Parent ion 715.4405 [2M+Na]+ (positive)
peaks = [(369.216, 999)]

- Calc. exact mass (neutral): 346.2256
- Determine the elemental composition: C20H30N2O3
- Main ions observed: 369.216 C20H30N2NaO3+
- Which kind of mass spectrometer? Bruker timsTOF Pro 2
- Energy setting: 40 eV
- CCS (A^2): 269.9
